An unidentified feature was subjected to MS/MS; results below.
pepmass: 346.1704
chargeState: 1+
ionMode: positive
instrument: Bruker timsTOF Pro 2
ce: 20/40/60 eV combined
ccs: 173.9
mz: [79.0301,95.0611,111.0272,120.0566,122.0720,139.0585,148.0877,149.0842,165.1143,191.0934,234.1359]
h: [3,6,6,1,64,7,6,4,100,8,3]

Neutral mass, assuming [M+H]+: 346.1704 - 1.0073 = 345.1631 Da.
Accurate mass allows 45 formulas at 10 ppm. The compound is C17H23N5OS (+2.3 ppm, 9 rings plus double bonds).
Subformula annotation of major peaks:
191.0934 C9H11N4O+, loss of C8H13NS
165.1143 C8H13N4+, loss of C9H11NOS
148.0877 C8H10N3+, loss of C9H14N2OS
139.0585 C8H11S+, loss of C9H13N5O
122.0720 C6H8N3+, loss of C11H16N2OS
111.0272 C6H7S+, loss of C11H17N5O
95.0611 C5H7N2+, loss of C12H17N3OS
Compound: Cc1ccc(CC(C)NC(=O)N2CCN(c3cnccn3)CC2)s1; Formula: C17H23N5OS
